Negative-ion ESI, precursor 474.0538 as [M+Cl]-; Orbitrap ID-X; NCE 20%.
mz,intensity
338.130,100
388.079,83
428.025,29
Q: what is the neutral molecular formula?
C19H19F2N3O3S2
Structure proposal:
Cc1nn(CCNC(=O)c2ccccc2S(=O)(=O)C(F)F)c(C)c1-c1ccsc1
Which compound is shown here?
2-difluoromethanesulfonyl-N-{2-[3,5-dimethyl-4-(thiophen-3-yl)-1H-pyrazol-1-yl]ethyl}benzamide
